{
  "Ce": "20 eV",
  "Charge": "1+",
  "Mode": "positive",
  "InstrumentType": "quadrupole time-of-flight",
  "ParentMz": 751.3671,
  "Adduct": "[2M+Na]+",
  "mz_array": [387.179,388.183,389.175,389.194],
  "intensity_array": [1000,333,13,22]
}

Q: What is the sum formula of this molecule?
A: C21H24N4O2
